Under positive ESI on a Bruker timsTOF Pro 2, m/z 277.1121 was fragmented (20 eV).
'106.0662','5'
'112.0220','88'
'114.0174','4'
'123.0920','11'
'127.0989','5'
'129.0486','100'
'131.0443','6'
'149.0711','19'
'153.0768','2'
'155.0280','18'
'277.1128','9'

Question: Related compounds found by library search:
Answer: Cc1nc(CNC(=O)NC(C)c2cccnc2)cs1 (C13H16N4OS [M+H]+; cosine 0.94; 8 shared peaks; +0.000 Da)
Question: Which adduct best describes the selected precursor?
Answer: [M+H]+
Question: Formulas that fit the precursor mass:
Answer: C13H22ClO2P (+0.8 ppm), C13H16N4OS (+1.2 ppm), C12H21ClN2OS (-5.4 ppm), C7H19Cl2FN6 (+5.8 ppm), C13H13FN4O2 (+9.3 ppm); 24 CHNOPSFCl formulas within 10 ppm
Question: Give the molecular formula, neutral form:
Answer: C13H16N4OS
Question: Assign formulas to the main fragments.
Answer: 155.0280 C6H7N2OS+, 149.0711 C8H9N2O+, 129.0486 C5H9N2S+, 123.0920 C7H11N2+, 112.0220 C5H6NS+
Question: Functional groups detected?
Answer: urea; pyridine; thiazole
Question: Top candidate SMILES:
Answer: Cc1nc(CNC(=O)NC(C)c2ccncc2)cs1
Question: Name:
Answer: 3-[(2-methyl-1,3-thiazol-4-yl)methyl]-1-[1-(pyridin-4-yl)ethyl]urea
